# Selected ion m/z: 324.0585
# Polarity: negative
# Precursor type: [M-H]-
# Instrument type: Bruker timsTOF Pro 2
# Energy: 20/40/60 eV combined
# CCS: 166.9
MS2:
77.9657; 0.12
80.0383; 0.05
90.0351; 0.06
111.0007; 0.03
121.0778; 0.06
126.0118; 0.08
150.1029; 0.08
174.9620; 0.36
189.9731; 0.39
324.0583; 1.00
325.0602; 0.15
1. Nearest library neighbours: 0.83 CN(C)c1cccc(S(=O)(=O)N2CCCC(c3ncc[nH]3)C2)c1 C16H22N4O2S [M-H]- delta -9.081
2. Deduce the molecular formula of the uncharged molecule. C14H16ClN3O2S
3. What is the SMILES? O=S(=O)(c1ccccc1Cl)N1CCCC(c2ncc[nH]2)C1
4. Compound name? 1-(2-chlorobenzenesulfonyl)-3-(1H-imidazol-2-yl)piperidine
